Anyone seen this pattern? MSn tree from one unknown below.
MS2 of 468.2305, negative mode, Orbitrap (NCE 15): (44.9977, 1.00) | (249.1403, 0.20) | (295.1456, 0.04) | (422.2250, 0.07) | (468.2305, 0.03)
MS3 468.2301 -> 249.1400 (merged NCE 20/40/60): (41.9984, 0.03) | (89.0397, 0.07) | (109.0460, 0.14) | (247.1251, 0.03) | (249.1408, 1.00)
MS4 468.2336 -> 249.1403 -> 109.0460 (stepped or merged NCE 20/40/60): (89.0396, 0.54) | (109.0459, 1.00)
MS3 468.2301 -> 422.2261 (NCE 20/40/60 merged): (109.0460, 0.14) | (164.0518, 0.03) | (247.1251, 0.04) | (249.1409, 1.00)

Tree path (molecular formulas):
C26H31FN3O4- -(C9H14FNO4)-> C17H17N2-
C26H31FN3O4- -(CH2O2)-> C25H29FN3O2-
Adduct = [M+HCOO]-
Formula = C25H30FN3O2
Smiles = Cc1ccc(CNC(=O)C2CCN(C(=O)NC3CC(c4ccccc4)C3)CC2)cc1F
